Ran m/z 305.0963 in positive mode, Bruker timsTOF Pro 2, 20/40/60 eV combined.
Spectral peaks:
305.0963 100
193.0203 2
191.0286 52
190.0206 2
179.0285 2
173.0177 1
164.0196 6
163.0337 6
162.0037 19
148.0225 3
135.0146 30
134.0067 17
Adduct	[M+H]+
Formula	C15H16N2O3S
Name	2-(cyclopropylmethyl)-3-({thieno[3,2-b]pyridin-6-yl}formamido)propanoic acid
Smiles	O=C(NCC(CC1CC1)C(=O)O)c1cnc2ccsc2c1
